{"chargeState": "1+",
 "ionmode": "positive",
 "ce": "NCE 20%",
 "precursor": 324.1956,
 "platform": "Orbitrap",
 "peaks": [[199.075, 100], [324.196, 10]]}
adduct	[M+H]+
candidate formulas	C21H25NO2 (-0.6 ppm), C12H27FN5O2P (-1.0 ppm), C16H26ClN5 (+2.0 ppm), C14H25N7S (-2.8 ppm), C18H26FNO3 (-4.2 ppm); 12 CHNOPSFCl formulas within 5 ppm
formula	C21H25NO2
rdbe	10
groups	amide; benzene ring
smiles	CCOc1ccc2ccccc2c1C(=O)NCCC1=CCCCC1
